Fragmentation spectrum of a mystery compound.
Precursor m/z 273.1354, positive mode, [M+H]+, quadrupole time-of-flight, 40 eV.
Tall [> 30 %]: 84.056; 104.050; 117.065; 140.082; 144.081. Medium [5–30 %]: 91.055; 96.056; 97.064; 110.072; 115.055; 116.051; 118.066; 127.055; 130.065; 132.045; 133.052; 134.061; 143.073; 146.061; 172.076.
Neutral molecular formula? C14H16N4O2. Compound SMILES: Cc1cn(CC(O)COc2cccc3[nH]ccc23)nn1.
